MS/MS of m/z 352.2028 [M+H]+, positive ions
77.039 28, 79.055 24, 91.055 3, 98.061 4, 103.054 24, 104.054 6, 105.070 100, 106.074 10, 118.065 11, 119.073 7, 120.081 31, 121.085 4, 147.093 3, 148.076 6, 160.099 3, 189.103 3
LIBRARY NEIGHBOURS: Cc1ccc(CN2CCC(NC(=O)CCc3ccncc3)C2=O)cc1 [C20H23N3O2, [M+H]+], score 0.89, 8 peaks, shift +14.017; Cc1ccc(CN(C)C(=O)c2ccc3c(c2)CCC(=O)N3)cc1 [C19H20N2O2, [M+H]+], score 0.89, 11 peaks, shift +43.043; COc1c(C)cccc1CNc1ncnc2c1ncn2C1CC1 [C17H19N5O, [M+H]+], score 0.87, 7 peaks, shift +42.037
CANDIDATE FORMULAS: C21H25N3O2 (+2.4 ppm), C11H23F2N9O2 (+3.5 ppm), C13H30ClN7S (-4.8 ppm), C18H29N3O2S (-7.2 ppm), C15H30ClN3O4 (+8.7 ppm); 31 CHNOPSFCl formulas within 10 ppm
FORMULA: C21H25N3O2
FRAGMENTS: 120.081 C8H10N+; 105.070 C8H9+; 103.054 C8H7+; 79.055 C6H7+; 77.039 C6H5+
GROUPS: amide; aniline nitrogen; benzene ring; piperazine
SMILES: CC(c1ccccc1)N(C)C(=O)C(=O)N1CCN(c2ccccc2)CC1
INSTRUMENT: Bruker timsTOF Pro 2
COLLISION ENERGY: 60 eV
CCS: 184.9
